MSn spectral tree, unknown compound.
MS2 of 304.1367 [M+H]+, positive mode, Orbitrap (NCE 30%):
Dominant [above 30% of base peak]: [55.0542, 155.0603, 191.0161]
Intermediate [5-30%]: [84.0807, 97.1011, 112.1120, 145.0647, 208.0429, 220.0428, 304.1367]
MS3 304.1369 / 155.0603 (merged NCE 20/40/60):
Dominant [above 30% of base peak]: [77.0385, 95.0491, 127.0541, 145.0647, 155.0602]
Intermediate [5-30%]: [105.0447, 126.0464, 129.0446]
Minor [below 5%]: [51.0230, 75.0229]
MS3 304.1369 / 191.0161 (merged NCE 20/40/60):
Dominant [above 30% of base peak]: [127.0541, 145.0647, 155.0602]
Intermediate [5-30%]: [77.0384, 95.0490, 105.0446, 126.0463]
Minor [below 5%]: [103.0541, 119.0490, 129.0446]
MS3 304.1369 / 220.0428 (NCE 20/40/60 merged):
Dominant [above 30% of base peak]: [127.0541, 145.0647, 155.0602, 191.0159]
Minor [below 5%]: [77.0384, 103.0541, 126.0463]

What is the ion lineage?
C17H22NO2S+, minus C7H15N gives C10H7O2S+
C17H22NO2S+, minus C6H12 gives C11H10NO2S+
formula	C17H21NO2S
smiles	CCC1CCCCN1S(=O)(=O)c1ccc2ccccc2c1
